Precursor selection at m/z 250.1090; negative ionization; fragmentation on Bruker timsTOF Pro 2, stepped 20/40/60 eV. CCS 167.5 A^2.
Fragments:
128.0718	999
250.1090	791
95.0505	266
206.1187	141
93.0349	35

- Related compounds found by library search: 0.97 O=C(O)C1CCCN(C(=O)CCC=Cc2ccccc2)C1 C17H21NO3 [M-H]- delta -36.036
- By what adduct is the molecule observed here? [M-H]-
- What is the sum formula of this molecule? C13H17NO4
- In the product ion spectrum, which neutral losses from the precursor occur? CO2 (carbon dioxide) to 206.1187
- SMILES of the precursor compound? O=C(O)C1CCN(C(=O)CCc2ccco2)CC1
